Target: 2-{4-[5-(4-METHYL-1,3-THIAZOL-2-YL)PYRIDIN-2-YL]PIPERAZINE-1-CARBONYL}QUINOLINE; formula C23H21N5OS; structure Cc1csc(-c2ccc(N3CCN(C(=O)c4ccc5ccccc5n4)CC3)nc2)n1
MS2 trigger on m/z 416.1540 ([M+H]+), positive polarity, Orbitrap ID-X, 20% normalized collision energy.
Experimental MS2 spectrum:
m/z & Abundance \\
416.154 & 999 \\
199.086 & 144 \\
218.074 & 56 \\
398.143 & 26 \\
146.059 & 21 \\
